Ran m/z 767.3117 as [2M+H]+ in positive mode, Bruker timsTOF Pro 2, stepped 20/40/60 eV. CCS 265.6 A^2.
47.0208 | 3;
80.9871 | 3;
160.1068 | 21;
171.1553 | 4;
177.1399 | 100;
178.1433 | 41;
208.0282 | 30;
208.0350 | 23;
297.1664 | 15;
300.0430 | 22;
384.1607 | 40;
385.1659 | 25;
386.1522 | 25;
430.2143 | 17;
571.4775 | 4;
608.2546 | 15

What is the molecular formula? C18H21N7OS
Can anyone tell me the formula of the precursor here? C36H43N14O2S2+
Assign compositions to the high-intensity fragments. 384.1607 C18H22N7OS+, 208.0282 C7H6N5OS+, 177.1399 C11H17N2+
Top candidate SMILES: Cc1[nH]ncc1-c1nnc(NC(=O)N2Cc3ccccc3N(C)CC2C)s1
